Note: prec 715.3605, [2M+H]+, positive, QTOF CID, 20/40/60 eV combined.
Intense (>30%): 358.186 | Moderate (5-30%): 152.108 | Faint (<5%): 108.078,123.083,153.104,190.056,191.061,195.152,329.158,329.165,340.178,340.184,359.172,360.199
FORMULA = C16H22F3N5O
